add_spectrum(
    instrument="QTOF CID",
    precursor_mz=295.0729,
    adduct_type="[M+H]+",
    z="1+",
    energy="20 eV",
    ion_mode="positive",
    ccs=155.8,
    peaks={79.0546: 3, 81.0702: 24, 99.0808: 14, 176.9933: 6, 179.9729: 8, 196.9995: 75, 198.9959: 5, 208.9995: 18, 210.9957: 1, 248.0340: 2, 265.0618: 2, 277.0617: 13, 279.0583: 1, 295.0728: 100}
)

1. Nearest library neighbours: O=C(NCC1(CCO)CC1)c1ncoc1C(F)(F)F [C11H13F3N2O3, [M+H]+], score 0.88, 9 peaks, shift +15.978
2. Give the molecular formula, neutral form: C11H13F3N2O2S
3. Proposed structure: C1CCCOC1CNC(=O)c1ncsc1C(F)(F)F
